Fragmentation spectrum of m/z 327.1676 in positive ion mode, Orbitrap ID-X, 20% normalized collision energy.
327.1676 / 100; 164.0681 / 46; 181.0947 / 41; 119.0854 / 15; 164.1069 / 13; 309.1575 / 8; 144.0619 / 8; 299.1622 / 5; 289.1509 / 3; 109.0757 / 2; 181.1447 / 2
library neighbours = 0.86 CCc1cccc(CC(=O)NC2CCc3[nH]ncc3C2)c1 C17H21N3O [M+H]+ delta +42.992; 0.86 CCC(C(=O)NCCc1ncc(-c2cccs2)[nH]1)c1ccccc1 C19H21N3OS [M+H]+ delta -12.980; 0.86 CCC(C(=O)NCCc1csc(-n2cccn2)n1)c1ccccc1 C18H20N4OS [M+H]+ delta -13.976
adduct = [M+H]+
formula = C17H21F3N2O
precursor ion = C17H22F3N2O+
fragments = 309.1575 C17H20F3N2+, 181.0947 C7H12F3N2+, 164.1069 C10H14NO+, 164.0681 C7H9F3N+, 119.0854 C9H11+
rdbe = 7
smiles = CCc1cccc(CC(=O)NCC23CNCC2(C(F)(F)F)C3)c1
